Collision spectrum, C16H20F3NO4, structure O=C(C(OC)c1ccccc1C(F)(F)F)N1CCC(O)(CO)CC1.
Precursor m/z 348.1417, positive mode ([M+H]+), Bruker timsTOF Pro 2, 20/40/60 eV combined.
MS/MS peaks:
348.142 20
316.115 10
288.121 100
270.111 8
189.053 9
186.053 5
159.042 26
155.031 8
154.046 3
130.086 9
127.036 4
112.076 4
